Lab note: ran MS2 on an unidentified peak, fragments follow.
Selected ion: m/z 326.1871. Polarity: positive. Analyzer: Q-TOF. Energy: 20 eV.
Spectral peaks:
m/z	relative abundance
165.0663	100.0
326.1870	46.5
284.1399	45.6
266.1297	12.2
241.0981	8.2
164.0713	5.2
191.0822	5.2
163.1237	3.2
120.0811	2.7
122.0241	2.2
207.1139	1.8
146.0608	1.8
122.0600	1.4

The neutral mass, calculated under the [M+H]+ assumption, is 326.1871 - 1.0073 = 325.1798 Da.
Tolerance 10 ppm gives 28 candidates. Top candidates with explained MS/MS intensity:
C16H24FN3O3 -1.1 ppm, 65%
C11H25ClFN7O +1.6 ppm, 95%
C19H23N3O2 +2.4 ppm, 100%
C9H21F2N9O2 +3.7 ppm, 40%
C16H27N3O2S -7.9 ppm, 65%
Taking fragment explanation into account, C19H23N3O2 ranks highest (+2.4 ppm; RDBE 10).
Breaking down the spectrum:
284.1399 C16H18N3O2+, loss of propene (C3H6)
266.1297 C16H16N3O+, loss of C3H8O
191.0822 C10H11N2O2+, loss of C9H13N
165.0663 C8H9N2O2+, loss of C11H15N
164.0713 C9H10NO2+, loss of C10H14N2
163.1237 C10H15N2+, loss of C9H9NO2
Parts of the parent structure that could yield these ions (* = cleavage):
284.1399 *Oc1cccnc1C(=O)N1CCN(c2ccccc2)CC1
266.1297 *c1cccnc1C(=O)N1CCN(c2ccccc2)CC1
164.0713 *C(=O)c1ncccc1OC(C)C
163.1237 *N1CCN(c2ccccc2)CC1
Structure: CC(C)Oc1cccnc1C(=O)N1CCN(c2ccccc2)CC1 (C19H23N3O2).
